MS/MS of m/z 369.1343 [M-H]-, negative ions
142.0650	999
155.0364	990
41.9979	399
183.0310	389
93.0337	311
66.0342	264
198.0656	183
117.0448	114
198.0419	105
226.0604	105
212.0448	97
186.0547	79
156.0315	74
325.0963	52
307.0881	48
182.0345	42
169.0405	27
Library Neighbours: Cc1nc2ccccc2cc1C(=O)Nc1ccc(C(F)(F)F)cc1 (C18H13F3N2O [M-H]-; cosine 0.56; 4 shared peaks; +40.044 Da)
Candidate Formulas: C15H15FN10O (+0.4 ppm), C22H18N4O2 (-3.8 ppm), C14H24F6O2S (+3.9 ppm), C14H20ClFN8O (-4.6 ppm); 46 CHNOPSFCl formulas within 5 ppm
Formula: C22H18N4O2
Smiles: Cn1nc(-c2ccccc2NC(=O)c2ccc(-n3cccc3)cc2)ccc1=O
Instrument: Orbitrap ID-X
Collision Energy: 60% (normalized)
